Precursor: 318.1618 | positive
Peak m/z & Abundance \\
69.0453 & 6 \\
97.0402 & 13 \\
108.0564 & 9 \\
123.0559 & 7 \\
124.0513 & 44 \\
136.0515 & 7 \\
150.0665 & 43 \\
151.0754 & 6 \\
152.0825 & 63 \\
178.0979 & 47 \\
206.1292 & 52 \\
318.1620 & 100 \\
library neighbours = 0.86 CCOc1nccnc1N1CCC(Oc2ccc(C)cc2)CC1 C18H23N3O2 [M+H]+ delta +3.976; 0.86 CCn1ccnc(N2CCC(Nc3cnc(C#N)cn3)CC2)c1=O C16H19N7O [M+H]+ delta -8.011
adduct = [M+H]+
neutral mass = 317.1540
candidate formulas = C19H24ClNO (-0.4 ppm), C17H20FN3O2 (+1.8 ppm), C14H21F2N3O3 (-1.8 ppm), C20H19N3O (+5.4 ppm); 29 CHNOPSFCl formulas within 10 ppm
formula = C17H20FN3O2
fragments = 206.1292 C11H16N3O+, 178.0979 C9H12N3O+, 150.0665 C7H8N3O+, 97.0402 C4H5N2O+, 69.0453 C3H5N2+
name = 2-ethoxy-3-[4-(4-fluorophenoxy)piperidin-1-yl]pyrazine
smiles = CCOc1nccnc1N1CCC(Oc2ccc(F)cc2)CC1
instrument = Bruker timsTOF Pro 2
collision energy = stepped 20/40/60 eV
ccs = 177.9
